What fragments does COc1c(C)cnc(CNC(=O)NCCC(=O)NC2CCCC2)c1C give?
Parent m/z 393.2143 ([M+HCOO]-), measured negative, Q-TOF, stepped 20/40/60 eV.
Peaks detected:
    mz:393.215, relInt:12
    mz:348.206, relInt:4
    mz:347.208, relInt:100, annotation:C18H27N4O3-
    mz:208.109, relInt:41, annotation:C10H14N3O2-
    mz:155.119, relInt:34, annotation:C8H15N2O-
    mz:151.087, relInt:6, annotation:C8H11N2O-
    mz:138.092, relInt:54, annotation:C8H12NO-
    mz:126.092, relInt:27, annotation:C7H12NO-
